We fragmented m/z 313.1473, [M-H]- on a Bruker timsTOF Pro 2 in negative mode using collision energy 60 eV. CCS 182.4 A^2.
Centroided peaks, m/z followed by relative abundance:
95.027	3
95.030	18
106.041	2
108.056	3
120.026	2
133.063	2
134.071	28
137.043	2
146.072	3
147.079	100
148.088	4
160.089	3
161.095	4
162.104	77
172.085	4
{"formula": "C17H19FN4O", "smiles": "O=C(c1cccc(F)c1)N1CCC(c2n[nH]c(C3CC3)n2)CC1"}
